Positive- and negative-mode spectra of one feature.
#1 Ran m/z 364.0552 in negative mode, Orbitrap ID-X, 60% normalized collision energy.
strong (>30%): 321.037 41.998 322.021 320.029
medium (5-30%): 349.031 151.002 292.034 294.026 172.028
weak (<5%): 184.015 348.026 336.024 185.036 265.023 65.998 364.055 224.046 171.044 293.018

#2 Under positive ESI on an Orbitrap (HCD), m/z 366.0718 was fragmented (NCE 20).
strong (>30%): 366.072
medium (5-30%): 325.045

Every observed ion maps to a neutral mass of 365.0625 from 364.0552 as [M-H]-, 365.0645 from 366.0718 as [M+H]+.
What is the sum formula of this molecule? C19H12FN3O2S
Identify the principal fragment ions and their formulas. from the [M-H]- precursor, 349.031 C18H8FN3O2S-; 322.021 C17H7FN2O2S-; 320.029 C17H7FN3OS-; 151.002 C8H4FS-; 41.998 CNO-
Common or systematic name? Afizagabar
Tentative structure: CC1=NN=C(c2cc3c(F)cccc3s2)c2cc3oc(=O)[nH]c3cc2C1
